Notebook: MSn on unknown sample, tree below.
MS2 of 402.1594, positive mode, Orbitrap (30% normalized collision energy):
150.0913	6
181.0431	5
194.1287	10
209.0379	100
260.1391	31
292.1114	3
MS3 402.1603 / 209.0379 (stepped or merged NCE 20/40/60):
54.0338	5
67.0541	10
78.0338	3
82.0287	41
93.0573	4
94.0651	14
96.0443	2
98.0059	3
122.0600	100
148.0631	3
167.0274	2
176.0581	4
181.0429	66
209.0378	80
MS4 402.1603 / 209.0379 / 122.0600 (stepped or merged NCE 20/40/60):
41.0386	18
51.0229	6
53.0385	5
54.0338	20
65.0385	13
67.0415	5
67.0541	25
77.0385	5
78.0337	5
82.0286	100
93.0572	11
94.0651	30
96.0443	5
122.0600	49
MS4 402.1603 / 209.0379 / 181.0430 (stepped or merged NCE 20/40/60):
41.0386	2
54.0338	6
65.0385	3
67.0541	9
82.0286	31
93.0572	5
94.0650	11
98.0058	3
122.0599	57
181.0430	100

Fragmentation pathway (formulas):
C19H24N5O3S+, minus C10H15N3O gives C9H9N2O2S+, minus C2HNOS gives C7H8NO+
C19H24N5O3S+, minus C10H15N3O gives C9H9N2O2S+, minus CO gives C8H9N2OS+
adduct: [M+H]+
formula: C19H23N5O3S
smiles: Cc1ccc(OCC2CCN(C(=O)CC3CSc4ncc(C)c(=O)n43)C2)nn1
